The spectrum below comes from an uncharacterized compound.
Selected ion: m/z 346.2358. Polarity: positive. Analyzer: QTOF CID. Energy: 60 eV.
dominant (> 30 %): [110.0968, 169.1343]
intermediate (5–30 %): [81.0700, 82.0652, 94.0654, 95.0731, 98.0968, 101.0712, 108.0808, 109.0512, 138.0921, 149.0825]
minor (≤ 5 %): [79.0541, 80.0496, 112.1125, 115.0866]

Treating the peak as [M+H]+ leaves a neutral of 346.2358 - 1.0073 = 345.2285 Da.
Taking C17H27N7O from the 16 candidates at 10 ppm (+2.4 ppm error, RDBE 8).
Can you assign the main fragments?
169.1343 C9H17N2O+, loss of C8H11N5
138.0921 C8H12NO+, loss of C9H16N6
110.0968 C7H12N+, loss of C10H16N6O
108.0808 C7H10N+, loss of C10H18N6O
101.0712 C4H9N2O+, loss of C13H19N5
98.0968 C6H12N+, loss of C11H16N6O
95.0731 C6H9N+, loss of C11H19N6O
94.0654 C6H8N+, loss of C11H20N6O
82.0652 C5H8N+, loss of C12H20N6O
Candidate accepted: CNC(=O)CN1CCC(CN(C)c2c(C)c(C)nc3ncnn23)CC1, C17H27N7O.
